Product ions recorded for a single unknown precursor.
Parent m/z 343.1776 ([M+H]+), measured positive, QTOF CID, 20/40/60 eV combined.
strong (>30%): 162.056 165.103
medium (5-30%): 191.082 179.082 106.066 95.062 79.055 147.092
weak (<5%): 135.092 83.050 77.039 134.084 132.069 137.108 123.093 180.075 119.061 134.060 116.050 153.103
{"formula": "C18H22N4O3", "smiles": "Cn1cc(C2OCCC2CNC(=O)c2ccc(C3CC3)nc2O)cn1"}
